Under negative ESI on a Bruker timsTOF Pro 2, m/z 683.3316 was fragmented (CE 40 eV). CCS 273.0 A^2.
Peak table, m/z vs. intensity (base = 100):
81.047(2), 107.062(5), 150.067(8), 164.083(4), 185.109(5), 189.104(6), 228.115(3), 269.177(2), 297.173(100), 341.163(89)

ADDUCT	[2M-H]-
FORMULA	C18H22N4O3
SMILES	Cc1ccc(N2CCN(C(=O)c3cc(C(=O)O)nn3C)CC2)c(C)c1
